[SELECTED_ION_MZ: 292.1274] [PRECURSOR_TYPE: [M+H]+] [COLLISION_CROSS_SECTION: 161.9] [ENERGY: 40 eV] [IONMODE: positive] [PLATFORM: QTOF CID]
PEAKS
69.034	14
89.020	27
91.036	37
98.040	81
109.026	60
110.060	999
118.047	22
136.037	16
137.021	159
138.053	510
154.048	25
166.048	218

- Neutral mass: 291.1195
- What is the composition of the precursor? C12H17F3N3O2+
- Top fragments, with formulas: 166.048 C6H7F3NO+, 138.053 C5H7F3N+, 110.060 C6H8NO+
- m/z 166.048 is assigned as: C6H7F3NO+
- Which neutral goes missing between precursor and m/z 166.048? C6H10N2O
- Formula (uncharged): C12H16F3N3O2
- Anyone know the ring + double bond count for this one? 5
- Functional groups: amide; secondary amine; pyrrolidine; trifluoromethyl
- 2D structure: Cc1nc(CNC(=O)C2CNCC2C(F)(F)F)oc1C
- Give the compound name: (3S,4S)-N-[(4,5-dimethyl-1,3-oxazol-2-yl)methyl]-4-(trifluoromethyl)pyrrolidine-3-carboxamide
